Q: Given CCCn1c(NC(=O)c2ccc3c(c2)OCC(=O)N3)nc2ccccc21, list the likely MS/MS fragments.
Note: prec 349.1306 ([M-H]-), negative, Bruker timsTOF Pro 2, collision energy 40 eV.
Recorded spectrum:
abundant, > 30 %: m/z 106.0302 / 132.0584 / 148.0404 / 158.0372 / 307.0826 / 307.1197 / 349.1311
less abundant, 5–30 %: m/z 105.0345 / 120.0464 / 131.0489 / 174.1045 / 200.0818 / 236.0825 / 265.0740 / 278.1324 / 306.1242
